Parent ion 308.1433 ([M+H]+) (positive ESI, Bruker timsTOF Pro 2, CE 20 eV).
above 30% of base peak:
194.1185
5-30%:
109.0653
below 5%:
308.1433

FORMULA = C15H21N3O2S
SMILES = O=C(NCc1nccs1)C1CCCCC1N1CCCC1=O
